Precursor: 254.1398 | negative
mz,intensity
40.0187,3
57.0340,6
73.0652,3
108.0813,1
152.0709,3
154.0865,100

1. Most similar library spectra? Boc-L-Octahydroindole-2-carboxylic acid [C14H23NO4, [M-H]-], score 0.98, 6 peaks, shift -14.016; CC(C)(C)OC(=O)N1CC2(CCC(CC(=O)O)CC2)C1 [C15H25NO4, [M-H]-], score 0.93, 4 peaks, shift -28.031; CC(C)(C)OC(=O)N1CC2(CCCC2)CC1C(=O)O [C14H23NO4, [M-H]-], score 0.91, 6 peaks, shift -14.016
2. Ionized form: [M-H]-
3. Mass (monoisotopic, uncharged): 255.1471
4. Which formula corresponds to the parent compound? C13H21NO4
5. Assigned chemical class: Organic acids and derivatives > Carboxylic acids and derivatives
6. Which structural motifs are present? carboxylic acid; carbamate; pyrrolidine
7. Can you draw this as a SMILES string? C(=O)(O)C1CC2CCCC2N1C(=O)OC(C)(C)C
8. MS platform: Orbitrap ID-X
9. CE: NCE 60%
